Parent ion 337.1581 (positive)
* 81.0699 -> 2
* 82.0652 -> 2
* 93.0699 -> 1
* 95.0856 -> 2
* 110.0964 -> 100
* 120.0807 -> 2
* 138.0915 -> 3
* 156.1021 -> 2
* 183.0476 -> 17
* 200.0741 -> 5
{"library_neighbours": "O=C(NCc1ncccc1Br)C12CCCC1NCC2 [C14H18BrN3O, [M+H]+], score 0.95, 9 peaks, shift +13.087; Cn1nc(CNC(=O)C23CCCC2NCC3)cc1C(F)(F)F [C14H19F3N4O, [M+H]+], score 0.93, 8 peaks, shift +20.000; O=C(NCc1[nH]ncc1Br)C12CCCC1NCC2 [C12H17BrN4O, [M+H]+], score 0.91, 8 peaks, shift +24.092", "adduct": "[M+H]+", "formula": "C17H24N2O3S", "smiles": "CS(=O)(=O)c1ccccc1CCNC(=O)C12CCCC1NCC2", "instrument": "Orbitrap ID-X", "collision_energy": "45% (normalized)"}
